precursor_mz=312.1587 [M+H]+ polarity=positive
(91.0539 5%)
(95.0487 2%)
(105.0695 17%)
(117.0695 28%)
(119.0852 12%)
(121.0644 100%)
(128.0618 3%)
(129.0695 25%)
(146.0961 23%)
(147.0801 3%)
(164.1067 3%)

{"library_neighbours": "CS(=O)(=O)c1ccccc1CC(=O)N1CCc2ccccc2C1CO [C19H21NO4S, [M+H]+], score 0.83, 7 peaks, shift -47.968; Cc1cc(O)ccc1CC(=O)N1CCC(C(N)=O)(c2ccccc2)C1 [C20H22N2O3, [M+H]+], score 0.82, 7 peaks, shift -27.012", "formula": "C19H21NO3", "precursor_ion": "C19H22NO3+", "rdbe": "10", "smiles": "COc1ccc(CC(=O)NCC2Cc3ccccc3CO2)cc1", "instrument": "Orbitrap ID-X", "collision_energy": "60% (normalized)"}
